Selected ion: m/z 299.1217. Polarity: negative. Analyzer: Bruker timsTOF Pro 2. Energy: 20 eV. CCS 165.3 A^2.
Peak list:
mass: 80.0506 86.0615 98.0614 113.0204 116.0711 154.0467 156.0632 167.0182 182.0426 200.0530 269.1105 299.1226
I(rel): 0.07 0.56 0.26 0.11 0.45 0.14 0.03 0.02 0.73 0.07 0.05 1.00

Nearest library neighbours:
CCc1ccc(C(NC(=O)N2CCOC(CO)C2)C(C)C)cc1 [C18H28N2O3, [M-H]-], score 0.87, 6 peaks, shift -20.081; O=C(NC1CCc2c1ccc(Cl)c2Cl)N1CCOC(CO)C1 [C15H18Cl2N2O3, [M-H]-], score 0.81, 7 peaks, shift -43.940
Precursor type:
[M-H]-
Mass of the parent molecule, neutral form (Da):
300.1285
Molecular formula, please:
C14H18F2N2O3
What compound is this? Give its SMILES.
CC(NC(=O)N1CCOC(CO)C1)c1ccc(F)c(F)c1
